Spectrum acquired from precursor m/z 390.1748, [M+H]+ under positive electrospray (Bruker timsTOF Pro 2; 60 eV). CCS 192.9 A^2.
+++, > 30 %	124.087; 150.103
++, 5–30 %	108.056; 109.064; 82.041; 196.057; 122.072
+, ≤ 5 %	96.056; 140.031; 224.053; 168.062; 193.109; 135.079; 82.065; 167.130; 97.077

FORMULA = C19H21F2N5O2
SMILES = n12c(nnc1C(C)NC(=O)C1CCN(c3ccc(F)c(F)c3)C1=O)CCCC2
